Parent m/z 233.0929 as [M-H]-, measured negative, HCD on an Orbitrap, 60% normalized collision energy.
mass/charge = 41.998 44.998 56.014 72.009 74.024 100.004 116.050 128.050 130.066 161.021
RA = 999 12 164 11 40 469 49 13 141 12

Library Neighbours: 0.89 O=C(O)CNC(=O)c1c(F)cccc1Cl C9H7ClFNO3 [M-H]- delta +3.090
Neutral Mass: 234.1004
Formula: C12H14N2O3
Precursor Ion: C12H13N2O3-
Groups: carboxylic acid, urea, benzene ring
Smiles: O=C(O)CNC(=O)N1CCc2ccccc2C1
